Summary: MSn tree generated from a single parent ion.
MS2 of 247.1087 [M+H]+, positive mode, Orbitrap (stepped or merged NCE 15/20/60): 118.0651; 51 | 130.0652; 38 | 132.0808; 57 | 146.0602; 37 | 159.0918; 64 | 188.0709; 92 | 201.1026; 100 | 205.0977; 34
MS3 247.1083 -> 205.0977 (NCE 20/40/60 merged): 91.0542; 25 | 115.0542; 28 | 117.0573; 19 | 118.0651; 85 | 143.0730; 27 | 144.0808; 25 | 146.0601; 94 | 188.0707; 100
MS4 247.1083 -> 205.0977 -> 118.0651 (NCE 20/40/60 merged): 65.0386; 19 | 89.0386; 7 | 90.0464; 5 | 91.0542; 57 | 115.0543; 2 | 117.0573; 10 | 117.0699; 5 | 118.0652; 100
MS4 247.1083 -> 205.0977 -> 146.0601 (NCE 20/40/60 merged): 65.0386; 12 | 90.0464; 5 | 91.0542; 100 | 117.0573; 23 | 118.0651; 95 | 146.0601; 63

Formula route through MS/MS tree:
C13H15N2O3+ -(C2H2O)-> C11H13N2O2+ -(C3H5NO2)-> C8H8N+
C13H15N2O3+ -(C2H2O)-> C11H13N2O2+ -(C2H5NO)-> C9H8NO+
Determine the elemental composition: C13H14N2O3
Chemotaxonomic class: Organic acids and derivatives > Carboxylic acids and derivatives > Amino acids, peptides, and analogues
Q: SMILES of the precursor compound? CC(=O)NC(Cc1c[nH]c2ccccc12)C(=O)O
Identify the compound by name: N-Acetyl-L-tryptophan
